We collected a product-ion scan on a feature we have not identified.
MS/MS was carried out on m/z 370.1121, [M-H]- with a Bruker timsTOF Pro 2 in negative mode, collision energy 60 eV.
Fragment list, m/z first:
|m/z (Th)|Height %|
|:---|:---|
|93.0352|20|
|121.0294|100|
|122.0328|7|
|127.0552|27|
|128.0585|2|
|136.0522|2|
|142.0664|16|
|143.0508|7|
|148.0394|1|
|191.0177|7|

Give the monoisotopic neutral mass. 371.1191
Annotate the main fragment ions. 191.0177 C10H7O2S-, 127.0552 C10H7-, 121.0294 C7H5O2-, 93.0352 C6H5O-
Molecular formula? C20H21NO4S
Structural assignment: COc1ccc(CCNS(=O)(=O)c2ccc3ccccc3c2)cc1OC
